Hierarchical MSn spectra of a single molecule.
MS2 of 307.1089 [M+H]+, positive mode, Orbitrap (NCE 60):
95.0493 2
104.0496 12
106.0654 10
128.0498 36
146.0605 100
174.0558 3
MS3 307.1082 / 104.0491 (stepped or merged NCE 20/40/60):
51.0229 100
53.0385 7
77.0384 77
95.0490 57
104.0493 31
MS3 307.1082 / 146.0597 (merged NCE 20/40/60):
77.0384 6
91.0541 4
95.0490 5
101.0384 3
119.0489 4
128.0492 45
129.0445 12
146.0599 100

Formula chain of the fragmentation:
C18H15N2O3+, minus C11H9NO3 gives C7H6N+
C18H15N2O3+, minus C9H7NO2 gives C9H8NO+
FORMULA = C18H14N2O3
SMILES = c1cccc2nc(C(=O)OCC(=O)Nc3ccccc3)ccc12
